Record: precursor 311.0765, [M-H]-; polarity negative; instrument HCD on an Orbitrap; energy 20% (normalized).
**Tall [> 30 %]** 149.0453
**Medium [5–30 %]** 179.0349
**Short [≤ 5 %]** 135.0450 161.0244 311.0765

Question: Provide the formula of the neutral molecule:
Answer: C14H16O8
Question: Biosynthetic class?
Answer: Shikimates and Phenylpropanoids / Phenylpropanoids (C6-C3) / Cinnamic acids and derivatives
Question: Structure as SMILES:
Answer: CC(OC(=O)C=Cc1ccc(O)c(O)c1)(C(=O)O)C(O)CO
Question: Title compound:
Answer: (2S,3S)-2-[(E)-3-(3,4-dihydroxyphenyl)prop-2-enoyl]oxy-3,4-dihydroxy-2-methylbutanoic acid
